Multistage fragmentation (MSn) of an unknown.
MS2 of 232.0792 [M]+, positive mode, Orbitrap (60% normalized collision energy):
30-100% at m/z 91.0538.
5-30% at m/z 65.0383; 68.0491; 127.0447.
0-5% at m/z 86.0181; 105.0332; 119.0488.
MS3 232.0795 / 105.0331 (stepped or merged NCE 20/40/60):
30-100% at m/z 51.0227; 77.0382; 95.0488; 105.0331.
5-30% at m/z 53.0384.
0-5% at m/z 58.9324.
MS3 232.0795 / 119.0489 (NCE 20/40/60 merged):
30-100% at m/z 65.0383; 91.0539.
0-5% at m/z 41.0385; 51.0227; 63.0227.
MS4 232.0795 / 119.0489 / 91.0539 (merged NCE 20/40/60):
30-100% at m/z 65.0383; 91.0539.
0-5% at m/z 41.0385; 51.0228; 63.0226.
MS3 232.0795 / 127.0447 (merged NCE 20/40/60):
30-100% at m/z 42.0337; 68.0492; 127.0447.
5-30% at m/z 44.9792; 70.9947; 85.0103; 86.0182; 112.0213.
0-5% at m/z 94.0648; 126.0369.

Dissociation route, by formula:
C13H14NOS+, minus C6H9NS gives C7H5O+
C13H14NOS+, minus C5H7NS gives C8H7O+, minus CO gives C7H7+
C13H14NOS+, minus C7H5O gives C6H9NS+
1. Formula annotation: C13H14NOS+
2. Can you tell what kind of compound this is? Carbonyl compounds
3. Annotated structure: Cc1sc[n+](CC(=O)c2ccccc2)c1C
4. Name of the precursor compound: Alagebrium
